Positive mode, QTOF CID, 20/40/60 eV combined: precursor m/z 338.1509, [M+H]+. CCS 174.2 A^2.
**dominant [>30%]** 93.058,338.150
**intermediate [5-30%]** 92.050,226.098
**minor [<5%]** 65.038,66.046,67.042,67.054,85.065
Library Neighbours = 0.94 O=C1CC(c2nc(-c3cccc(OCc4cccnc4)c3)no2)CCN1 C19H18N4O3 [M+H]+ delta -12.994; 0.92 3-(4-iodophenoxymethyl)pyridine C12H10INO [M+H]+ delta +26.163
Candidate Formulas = C10H21FN7O3P (+2.6 ppm), C19H19N3O3 (+2.9 ppm), C11H20F5N3O3 (+3.4 ppm); 49 CHNOPSFCl formulas within 10 ppm
Formula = C19H19N3O3
Fragments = 226.098 C13H12N3O+; 93.058 C6H7N+; 92.050 C6H6N+; 85.065 C5H9O+
Smiles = c1cncc(COc2cccc(-c3noc(C4CCOCC4)n3)c2)c1
